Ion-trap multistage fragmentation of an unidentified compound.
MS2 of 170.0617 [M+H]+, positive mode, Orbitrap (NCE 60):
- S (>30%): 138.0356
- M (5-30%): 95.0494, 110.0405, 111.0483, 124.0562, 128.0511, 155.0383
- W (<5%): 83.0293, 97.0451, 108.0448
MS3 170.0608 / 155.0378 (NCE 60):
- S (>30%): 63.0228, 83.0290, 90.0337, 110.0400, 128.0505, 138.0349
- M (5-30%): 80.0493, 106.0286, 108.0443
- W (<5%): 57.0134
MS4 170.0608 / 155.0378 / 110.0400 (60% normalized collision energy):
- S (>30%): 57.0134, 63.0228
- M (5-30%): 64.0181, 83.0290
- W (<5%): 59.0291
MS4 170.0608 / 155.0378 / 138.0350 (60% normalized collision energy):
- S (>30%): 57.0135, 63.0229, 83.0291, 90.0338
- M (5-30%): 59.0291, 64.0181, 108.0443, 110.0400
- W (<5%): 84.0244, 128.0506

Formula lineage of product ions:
C8H9FNO2+, minus CH3 gives C7H6FNO2+, minus CHO2 gives C6H5FN+
C8H9FNO2+, minus CH3 gives C7H6FNO2+, minus HO gives C7H5FNO+
{"formula": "C8H8FNO2", "smiles": "CNc1ccc(C(=O)O)cc1F"}
